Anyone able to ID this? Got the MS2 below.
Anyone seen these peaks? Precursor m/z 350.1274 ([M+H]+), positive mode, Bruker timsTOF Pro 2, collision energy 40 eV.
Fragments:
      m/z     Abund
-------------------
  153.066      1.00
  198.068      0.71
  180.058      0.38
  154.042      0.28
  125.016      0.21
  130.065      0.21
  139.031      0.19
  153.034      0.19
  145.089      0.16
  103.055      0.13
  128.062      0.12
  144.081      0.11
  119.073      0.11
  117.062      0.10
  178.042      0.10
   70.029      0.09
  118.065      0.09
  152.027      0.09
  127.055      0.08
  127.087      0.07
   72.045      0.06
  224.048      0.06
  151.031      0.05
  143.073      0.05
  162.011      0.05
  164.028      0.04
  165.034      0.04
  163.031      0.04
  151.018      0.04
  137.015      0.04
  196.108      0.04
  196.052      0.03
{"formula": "C17H20ClN3O3", "rdbe": "9", "smiles": "CC(C)c1cc(NC(=O)N2CCOC(c3cccc(Cl)c3)C2)no1", "name": "2-(3-chlorophenyl)-N-[5-(propan-2-yl)-1,2-oxazol-3-yl]morpholine-4-carboxamide"}
